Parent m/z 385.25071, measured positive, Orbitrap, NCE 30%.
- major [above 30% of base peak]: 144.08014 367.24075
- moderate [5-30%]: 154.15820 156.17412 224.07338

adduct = [M+H]+
formula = C20H36N2O3S
smiles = CCCCCCCN(CC)CCCC(O)c1ccc(NS(C)(=O)=O)cc1
name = Ibutilide
